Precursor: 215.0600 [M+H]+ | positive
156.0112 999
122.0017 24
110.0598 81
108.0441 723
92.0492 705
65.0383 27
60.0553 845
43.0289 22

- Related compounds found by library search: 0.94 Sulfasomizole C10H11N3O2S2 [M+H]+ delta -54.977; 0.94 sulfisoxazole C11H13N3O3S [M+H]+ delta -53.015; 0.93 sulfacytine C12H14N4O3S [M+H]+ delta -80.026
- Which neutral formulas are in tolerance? C5H4F2N8 (+0.1 ppm), C7H16ClO3P (+0.8 ppm), C7H7F5N2 (-1.0 ppm), C7H10N4O2S (+1.3 ppm), C15H6N2 (-1.8 ppm); 8 CHNOPSFCl formulas within 5 ppm
- What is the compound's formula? C7H10N4O2S
- Chemical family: Benzenesulfonamides
- Elucidated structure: NC(N)=NS(=O)(=O)c1ccc(N)cc1
- Identify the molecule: sulfaguanidine
- Instrument: Orbitrap ID-X
- Which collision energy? NCE 30
